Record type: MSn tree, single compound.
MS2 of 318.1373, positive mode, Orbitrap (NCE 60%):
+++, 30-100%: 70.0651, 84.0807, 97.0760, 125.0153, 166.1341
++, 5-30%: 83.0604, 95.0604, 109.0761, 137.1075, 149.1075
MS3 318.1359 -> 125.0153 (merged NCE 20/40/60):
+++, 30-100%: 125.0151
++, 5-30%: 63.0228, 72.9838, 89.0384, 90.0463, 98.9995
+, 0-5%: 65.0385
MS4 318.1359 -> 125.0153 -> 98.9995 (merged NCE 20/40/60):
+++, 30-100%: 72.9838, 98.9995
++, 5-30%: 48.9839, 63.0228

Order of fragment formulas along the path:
C17H21ClN3O+ -(C10H15N3O)-> C7H6Cl+ -(C2H2)-> C5H4Cl+
Adduct: [M+H]+
Formula: C17H20ClN3O
Smiles: Cn1cncc1C1CCCN(C(=O)Cc2ccccc2Cl)C1
